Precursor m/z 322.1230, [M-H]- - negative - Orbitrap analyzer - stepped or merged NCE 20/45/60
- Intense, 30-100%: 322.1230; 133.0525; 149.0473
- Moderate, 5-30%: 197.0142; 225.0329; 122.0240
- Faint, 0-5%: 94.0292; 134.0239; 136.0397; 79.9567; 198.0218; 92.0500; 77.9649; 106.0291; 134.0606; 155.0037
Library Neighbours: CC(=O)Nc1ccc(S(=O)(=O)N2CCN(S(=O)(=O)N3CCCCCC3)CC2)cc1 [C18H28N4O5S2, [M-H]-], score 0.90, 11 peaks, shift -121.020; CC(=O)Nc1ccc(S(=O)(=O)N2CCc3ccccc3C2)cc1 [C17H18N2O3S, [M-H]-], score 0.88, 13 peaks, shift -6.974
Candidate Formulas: C15H21N3O3S (-0.3 ppm), C13H23F2N3S2 (+0.4 ppm), C9H20F3N3O6 (-0.4 ppm), C14H23ClFNO4 (+1.0 ppm), C13H15F2N7O (-1.0 ppm); 18 CHNOPSFCl formulas within 5 ppm
Formula: C15H21N3O3S
Fragments: 225.0329 C9H9N2O3S-; 197.0142 C8H7NO3S-; 133.0525 C8H7NO-
Rdbe: 7
Smiles: CC(=O)Nc1ccc(S(=O)(=O)N2CC(N3CCCC3)C2)cc1
